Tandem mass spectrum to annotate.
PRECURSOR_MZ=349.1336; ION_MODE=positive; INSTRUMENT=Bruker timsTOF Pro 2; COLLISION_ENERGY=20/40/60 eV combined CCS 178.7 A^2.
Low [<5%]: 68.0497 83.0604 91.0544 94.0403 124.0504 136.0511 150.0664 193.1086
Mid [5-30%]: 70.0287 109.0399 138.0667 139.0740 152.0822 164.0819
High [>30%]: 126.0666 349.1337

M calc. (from [M+H]+): 349.1336 - 1.0073 = 348.1263 Da
formula_candidates=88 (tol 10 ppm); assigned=C16H20N4O3S; error=+2.0 ppm; rdbe=9
Working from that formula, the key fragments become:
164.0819 C8H10N3O+, loss of C8H11NO2S
152.0822 C7H10N3O+, loss of C9H11NO2S
138.0667 C6H8N3O+, loss of C10H13NO2S
126.0666 C5H8N3O+, loss of C11H13NO2S
109.0399 C5H5N2O+, loss of C11H16N2O2S
Cleaved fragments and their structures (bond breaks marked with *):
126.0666 *N(*)c1nccc(OC)n1
109.0399 *c1nccc(OC)n1
Everything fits 4-methoxy-2-[4-(3-methylbenzenesulfonyl)piperazin-1-yl]pyrimidine, C16H20N4O3S, SMILES COc1ccnc(N2CCN(S(=O)(=O)c3cccc(C)c3)CC2)n1.
